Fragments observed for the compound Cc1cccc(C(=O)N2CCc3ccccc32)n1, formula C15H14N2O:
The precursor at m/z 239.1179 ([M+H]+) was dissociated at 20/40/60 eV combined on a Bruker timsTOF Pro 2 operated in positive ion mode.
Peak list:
65.039 54
92.050 999
110.060 21
118.065 33
120.045 252
239.118 382
